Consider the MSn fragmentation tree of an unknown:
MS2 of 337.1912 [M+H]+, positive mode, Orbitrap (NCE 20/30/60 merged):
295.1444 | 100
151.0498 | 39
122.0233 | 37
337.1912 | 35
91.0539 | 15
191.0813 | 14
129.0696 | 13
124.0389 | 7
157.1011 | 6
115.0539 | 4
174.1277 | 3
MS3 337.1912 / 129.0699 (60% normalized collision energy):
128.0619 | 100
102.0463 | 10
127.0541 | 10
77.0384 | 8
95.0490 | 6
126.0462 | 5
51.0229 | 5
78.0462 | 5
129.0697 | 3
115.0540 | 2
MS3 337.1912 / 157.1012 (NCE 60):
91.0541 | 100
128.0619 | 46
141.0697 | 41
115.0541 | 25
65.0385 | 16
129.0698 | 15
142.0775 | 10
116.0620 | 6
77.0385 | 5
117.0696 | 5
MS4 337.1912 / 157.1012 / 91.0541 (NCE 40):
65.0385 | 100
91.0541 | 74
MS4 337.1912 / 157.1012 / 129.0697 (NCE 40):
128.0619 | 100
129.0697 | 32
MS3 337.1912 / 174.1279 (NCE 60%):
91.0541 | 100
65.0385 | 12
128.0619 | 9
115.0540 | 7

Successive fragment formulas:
C21H25N2O2+, minus C11H16N2O2 gives C10H9+
C21H25N2O2+, minus C9H12N2O2 gives C12H13+, minus C5H6 gives C7H7+
C21H25N2O2+, minus C9H12N2O2 gives C12H13+, minus C2H4 gives C10H9+
C21H25N2O2+, minus C9H9NO2 gives C12H16N+
Q: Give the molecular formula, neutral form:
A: C21H24N2O2
Q: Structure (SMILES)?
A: CC(C)Oc1ccc(C(=O)N2CC3(CC(c4ccccc4)C3)C2)cn1
